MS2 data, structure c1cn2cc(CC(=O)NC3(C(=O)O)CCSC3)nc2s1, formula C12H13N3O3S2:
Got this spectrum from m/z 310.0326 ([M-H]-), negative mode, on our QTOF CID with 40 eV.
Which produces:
[102.037, 298][C4H8NS-] [110.006, 92][C5H4NS-] [135.002, 139][C6H3N2S-] [137.018, 480][C6H5N2S-] [146.028, 427][C5H8NO2S-] [162.067, 218] [207.963, 95] [220.055, 1000][C10H10N3OS-]
